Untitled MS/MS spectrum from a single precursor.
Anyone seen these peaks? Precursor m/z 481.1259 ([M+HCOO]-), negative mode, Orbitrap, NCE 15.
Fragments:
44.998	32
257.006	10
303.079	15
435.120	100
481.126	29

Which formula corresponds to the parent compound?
C22H25ClO7
Structure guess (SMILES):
CCOc1ccc(Cc2cc(C34OCC(CO)(O3)C(O)C(O)C4O)ccc2Cl)cc1
Record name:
Ertugliflozin
